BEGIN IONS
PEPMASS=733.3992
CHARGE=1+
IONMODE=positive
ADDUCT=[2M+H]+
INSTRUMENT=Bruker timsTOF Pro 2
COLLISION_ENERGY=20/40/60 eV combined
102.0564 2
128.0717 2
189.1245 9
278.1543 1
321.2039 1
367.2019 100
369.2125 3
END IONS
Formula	C19H27FN2O4
Precursor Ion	C38H55F2N4O8+
Smiles	CC(CC(=O)N1CCOC(CN(C)CC(=O)O)C1)Cc1cccc(F)c1
